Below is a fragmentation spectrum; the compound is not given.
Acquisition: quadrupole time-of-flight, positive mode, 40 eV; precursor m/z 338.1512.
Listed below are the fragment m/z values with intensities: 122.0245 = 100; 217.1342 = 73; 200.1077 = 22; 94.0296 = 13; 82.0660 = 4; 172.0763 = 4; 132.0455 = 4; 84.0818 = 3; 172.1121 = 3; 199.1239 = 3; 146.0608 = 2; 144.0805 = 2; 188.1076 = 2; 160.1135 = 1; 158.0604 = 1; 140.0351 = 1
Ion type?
[M+H]+
Empirical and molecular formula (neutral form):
C19H19N3O3
Putative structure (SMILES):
O=C1Nc2ccccc2C1C1CCN(C(=O)c2cccnc2O)CC1
